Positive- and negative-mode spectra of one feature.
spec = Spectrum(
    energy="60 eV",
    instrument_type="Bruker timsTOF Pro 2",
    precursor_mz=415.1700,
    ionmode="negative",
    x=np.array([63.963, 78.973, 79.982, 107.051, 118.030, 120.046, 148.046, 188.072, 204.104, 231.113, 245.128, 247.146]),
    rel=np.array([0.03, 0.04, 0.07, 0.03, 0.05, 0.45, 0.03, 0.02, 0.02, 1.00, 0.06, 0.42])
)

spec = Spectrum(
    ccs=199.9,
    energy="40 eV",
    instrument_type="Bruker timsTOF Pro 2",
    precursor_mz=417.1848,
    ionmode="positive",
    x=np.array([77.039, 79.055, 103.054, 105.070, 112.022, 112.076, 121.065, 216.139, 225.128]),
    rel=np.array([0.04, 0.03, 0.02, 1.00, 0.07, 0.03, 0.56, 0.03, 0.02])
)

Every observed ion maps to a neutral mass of 416.1773 from 415.1700 as [M-H]-; 416.1775 from 417.1848 as [M+H]+.
1. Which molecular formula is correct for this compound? C22H28N2O4S
2. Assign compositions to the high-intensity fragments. from the [M-H]- precursor, 247.146 C14H19N2O2-, 245.128 C14H17N2O2-, 231.113 C13H15N2O2-, 120.046 C7H6NO-, 79.982 H2NO2S-
3. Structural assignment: COc1ccc(CNC(=O)C2CCN(S(=O)(=O)Cc3ccccc3C)CC2)cc1
